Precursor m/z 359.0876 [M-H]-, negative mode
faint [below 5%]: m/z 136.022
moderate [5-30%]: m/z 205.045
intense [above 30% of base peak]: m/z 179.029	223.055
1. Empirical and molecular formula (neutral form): C18H17FN2O3S
2. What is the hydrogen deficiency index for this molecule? 11
3. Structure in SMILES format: Cc1sc2nc(C(C)OC(=O)Cc3ccc(F)cc3)[nH]c(=O)c2c1C
4. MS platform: Bruker timsTOF Pro 2
5. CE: 40 eV
6. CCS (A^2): 185.4
